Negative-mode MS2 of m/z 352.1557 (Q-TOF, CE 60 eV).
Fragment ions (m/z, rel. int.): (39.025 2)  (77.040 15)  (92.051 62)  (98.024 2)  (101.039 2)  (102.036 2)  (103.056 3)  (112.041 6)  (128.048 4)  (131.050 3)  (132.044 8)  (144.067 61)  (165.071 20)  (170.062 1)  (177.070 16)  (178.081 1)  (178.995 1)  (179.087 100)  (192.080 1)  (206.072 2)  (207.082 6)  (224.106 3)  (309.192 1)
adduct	[M-H]-
formula	C21H23NO4
smiles	COC1(C(=O)O)CCN(C(=O)CC(c2ccccc2)c2ccccc2)C1
